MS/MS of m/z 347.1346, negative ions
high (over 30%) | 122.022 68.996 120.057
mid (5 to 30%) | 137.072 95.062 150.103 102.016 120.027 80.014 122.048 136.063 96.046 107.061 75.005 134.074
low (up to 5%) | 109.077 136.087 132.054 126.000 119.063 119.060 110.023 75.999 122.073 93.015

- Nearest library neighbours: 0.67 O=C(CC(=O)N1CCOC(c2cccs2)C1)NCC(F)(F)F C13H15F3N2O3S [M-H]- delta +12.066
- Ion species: [M-H]-
- Which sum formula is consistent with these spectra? C14H19F3N4O3
- Best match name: 3-[3-(3,5-dimethyl-1H-pyrazol-4-yl)morpholin-4-yl]-3-oxo-N-(2,2,2-trifluoroethyl)propanamide
- Give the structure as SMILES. Cc1n[nH]c(C)c1C1COCCN1C(=O)CC(=O)NCC(F)(F)F
- Instrument: Bruker timsTOF Pro 2
- Which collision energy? 60 eV
